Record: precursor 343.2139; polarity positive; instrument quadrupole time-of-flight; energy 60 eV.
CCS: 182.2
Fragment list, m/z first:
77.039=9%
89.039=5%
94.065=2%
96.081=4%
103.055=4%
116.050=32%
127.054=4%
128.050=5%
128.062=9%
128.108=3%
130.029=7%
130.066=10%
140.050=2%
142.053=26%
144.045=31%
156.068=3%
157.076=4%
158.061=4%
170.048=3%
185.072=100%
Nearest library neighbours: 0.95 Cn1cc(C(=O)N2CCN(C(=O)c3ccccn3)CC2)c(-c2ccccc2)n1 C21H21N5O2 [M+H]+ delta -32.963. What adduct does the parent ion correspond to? [M+H]+. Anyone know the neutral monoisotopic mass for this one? 342.2056. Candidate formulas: C9H27FN10OS (-2.3 ppm), C19H26N4O2 (+3.1 ppm), C14H26F4N4O (+6.9 ppm), C12H31N4O5P (+10.0 ppm); 32 CHNOPSFCl formulas within 10 ppm. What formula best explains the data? C19H26N4O2. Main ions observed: 185.072 C11H9N2O+; 142.053 C9H6N2+; 77.039 C6H5+. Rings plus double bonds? 9. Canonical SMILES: COC1CC(CN(C)C(=O)c2cn(C)nc2-c2ccccc2)N(C)C1. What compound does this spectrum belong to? N-{[(2S,4S)-4-methoxy-1-methylpyrrolidin-2-yl]methyl}-N,1-dimethyl-3-phenyl-1H-pyrazole-4-carboxamide.
